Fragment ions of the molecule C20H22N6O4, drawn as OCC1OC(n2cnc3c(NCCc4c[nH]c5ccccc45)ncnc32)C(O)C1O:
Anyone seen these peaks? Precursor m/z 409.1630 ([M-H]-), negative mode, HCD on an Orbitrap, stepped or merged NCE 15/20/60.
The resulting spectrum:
strong (>30%): 134.0468 [C5H4N5-] 277.1196
medium (5-30%): 409.1628 [C20H21N6O4-]
weak (<5%): 146.0469 [C6H4N5-]
